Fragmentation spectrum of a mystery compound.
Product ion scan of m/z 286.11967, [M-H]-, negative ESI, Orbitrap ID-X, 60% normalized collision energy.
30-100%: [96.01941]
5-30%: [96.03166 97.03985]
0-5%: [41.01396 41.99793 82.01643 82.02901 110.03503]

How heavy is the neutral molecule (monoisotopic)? 287.1270. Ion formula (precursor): C15H16N3O3-. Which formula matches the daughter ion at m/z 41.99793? CNO-. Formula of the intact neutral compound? C15H17N3O3. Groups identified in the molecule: amide; benzene ring. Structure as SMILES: CC(=O)NC(Cc1ccccc1)C(=O)Nc1cc(C)on1.
